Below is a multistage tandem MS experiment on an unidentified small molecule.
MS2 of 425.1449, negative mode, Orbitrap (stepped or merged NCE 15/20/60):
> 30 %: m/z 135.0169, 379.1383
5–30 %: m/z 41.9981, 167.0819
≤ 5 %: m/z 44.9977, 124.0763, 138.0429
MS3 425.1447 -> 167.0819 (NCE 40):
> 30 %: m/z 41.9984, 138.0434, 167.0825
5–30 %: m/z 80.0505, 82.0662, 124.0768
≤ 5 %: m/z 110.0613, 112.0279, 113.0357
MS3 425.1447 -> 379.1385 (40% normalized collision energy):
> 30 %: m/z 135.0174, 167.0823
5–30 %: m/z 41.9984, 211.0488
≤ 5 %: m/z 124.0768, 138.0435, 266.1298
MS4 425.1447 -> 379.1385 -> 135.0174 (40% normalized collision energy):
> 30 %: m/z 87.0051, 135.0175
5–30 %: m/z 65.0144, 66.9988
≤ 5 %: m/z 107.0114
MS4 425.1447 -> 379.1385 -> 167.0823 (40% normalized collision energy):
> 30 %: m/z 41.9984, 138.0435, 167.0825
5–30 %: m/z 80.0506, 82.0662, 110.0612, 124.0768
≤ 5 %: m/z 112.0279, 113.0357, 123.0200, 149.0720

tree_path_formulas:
C19H20F3N4O4- -(C11H9F3N2O2)-> C8H11N2O2-
C19H20F3N4O4- -(CH2O2)-> C18H18F3N4O2- -(C14H16N2O2)-> C4H2F3N2-
C19H20F3N4O4- -(CH2O2)-> C18H18F3N4O2- -(C10H7F3N2)-> C8H11N2O2-
Adduct	[M+HCOO]-
Formula	C18H19F3N4O2
Smiles	CNC(=O)C1(NC(=O)c2cccc(-n3nccc3C(F)(F)F)c2)CCCC1
